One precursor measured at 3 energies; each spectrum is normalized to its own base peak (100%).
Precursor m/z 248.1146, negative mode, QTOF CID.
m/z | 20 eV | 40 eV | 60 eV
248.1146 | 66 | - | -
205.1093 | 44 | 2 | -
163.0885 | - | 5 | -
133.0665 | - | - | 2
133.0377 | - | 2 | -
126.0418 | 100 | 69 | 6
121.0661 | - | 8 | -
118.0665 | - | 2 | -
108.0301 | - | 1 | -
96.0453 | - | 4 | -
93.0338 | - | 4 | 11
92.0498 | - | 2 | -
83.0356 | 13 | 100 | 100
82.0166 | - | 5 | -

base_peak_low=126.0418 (C3H4N5O-); base_peak_high=83.0356 (C2H3N4-)
1. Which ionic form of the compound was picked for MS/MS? [M-H]-
2. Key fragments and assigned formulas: 205.1093 C10H13N4O-; 126.0418 C3H4N5O-; 93.0338 C6H5O-; 83.0356 C2H3N4-
3. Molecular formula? C11H15N5O2
4. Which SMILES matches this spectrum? NC(=O)c1[nH]nnc1NC(=O)CC1=CCCCC1
